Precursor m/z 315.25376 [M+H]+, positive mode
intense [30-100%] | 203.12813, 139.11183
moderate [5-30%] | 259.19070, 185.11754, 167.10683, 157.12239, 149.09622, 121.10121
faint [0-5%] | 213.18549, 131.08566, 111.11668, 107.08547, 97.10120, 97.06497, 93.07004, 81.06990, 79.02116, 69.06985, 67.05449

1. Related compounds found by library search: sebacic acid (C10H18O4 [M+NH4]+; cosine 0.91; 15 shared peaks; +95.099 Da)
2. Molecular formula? C18H34O4
3. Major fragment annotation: 203.12813 C10H19O4+; 139.11183 C9H15O+; 121.10121 C9H13+
4. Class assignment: Lipids and lipid-like molecules > Fatty Acyls > Fatty acid esters
5. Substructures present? ester; long alkyl chain
6. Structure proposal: CCCCOC(=O)CCCCCCCCC(=O)OCCCC
7. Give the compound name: Dibutyl sebacate
8. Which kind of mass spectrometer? Orbitrap ID-X
9. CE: NCE 20
